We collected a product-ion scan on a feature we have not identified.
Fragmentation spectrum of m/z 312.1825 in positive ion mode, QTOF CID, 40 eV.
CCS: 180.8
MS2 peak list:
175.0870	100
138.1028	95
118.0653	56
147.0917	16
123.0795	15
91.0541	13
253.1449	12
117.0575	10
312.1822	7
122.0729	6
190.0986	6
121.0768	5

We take [M+H]+, so the intact neutral weighs 312.1825 - 1.0073 = 311.1752 Da.
21 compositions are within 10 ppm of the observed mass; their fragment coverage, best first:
C14H22FN5O2 -1.7 ppm, 100%
C17H21N5O +2.0 ppm, 100%
C15H26N3O2P -3.3 ppm, 100%
C14H25N5OS -8.9 ppm, 96%
C16H26ClN3O -3.9 ppm, 68%
Rather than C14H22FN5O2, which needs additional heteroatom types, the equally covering C17H21N5O is selected (+2.0 ppm, RDBE 10).
Given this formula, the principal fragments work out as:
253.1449 C15H17N4+, loss of C2H5NO
175.0870 C10H11N2O+, loss of C7H11N3
147.0917 C9H11N2+, loss of C8H11N3O
138.1028 C7H12N3+, loss of C10H10N2O
118.0653 C8H8N+, loss of C9H14N4O
Fragment-to-structure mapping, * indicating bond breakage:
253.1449 *CC(Nc1ccnc(C(C)C)n1)C(*)c1cccnc1
175.0870 *C1CC(=O)N(C)C1c1cccnc1
138.1028 *Nc1ccnc(C(C)C)n1
These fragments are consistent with (4R,5S)-1-methyl-4-{[2-(propan-2-yl)pyrimidin-4-yl]amino}-5-(pyridin-3-yl)pyrrolidin-2-one, C17H21N5O (CC(C)c1nccc(NC2CC(=O)N(C)C2c2cccnc2)n1).
